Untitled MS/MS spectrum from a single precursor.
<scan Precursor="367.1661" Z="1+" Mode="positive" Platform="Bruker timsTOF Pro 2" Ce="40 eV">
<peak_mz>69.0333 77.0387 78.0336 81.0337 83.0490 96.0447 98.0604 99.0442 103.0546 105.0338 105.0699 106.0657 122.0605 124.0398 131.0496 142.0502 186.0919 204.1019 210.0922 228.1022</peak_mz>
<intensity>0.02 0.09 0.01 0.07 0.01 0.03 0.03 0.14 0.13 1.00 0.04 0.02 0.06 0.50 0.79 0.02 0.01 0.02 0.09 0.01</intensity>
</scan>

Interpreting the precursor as [M+H]+ gives M = 367.1661 - 1.0073, i.e. 366.1588 Da.
Within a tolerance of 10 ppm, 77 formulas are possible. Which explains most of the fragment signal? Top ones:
C14H22N8O2S +0.5 ppm, 99%
C18H23FN2O5 -0.8 ppm, 97%
C21H22N2O4 +2.4 ppm, 100%
C16H23ClN6O2 +4.7 ppm, 97%
Top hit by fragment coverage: C21H22N2O4 [+2.4 ppm, RDBE 12]
How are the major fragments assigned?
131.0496 C9H7O+, loss of C12H16N2O3
124.0398 C6H6NO2+, loss of C15H17NO2
105.0338 C7H5O+, loss of C14H18N2O3; benzoyl
103.0546 C8H7+, loss of C13H16N2O4
99.0442 C5H7O2+, loss of C16H16N2O2
Product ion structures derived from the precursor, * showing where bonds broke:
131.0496 *C(=O)CC(*)c1ccccc1
124.0398 *C(=O)NCC1(C(*)=O)CC1
105.0338 *C(=O)c1ccccc1
103.0546 *CC(*)c1ccccc1
Compound: 1-{[3-phenyl-3-(phenylformamido)propanamido]methyl}cyclopropane-1-carboxylic acid. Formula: C21H22N2O4. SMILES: c1ccc(C(=O)NC(CC(=O)NCC2(C(=O)O)CC2)c2ccccc2)cc1.
